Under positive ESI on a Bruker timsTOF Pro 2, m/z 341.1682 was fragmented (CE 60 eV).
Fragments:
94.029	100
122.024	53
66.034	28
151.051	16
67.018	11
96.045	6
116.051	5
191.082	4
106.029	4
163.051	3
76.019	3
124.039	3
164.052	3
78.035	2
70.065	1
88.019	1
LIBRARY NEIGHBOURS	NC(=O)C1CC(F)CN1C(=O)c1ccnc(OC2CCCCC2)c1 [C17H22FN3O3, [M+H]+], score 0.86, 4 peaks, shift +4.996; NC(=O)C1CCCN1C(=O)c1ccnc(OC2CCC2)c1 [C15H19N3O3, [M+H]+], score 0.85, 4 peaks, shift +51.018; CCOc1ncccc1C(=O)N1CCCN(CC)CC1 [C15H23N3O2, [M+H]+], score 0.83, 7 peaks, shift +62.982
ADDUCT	[M+H]+
NEUTRAL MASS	340.1598
CANDIDATE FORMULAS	C18H26FO3P (+1.7 ppm), C17H22F2N2O3 (+3.2 ppm), C15H24F4N2S (+3.8 ppm), C12H23ClF2N6O (+5.7 ppm); 46 CHNOPSFCl formulas within 10 ppm
FORMULA	C17H22F2N2O3
PRECURSOR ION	C17H23F2N2O3+
FRAGMENTS	122.024 C6H4NO2+; 96.045 C5H6NO+; 94.029 C5H4NO+; 67.018 C4H3O+; 66.034 C4H4N+
GROUPS	amide; pyridine; pyrrolidine
SMILES	O=C(c1ccnc(OC2CCCCC2)c1)N1CCC(OC(F)F)C1
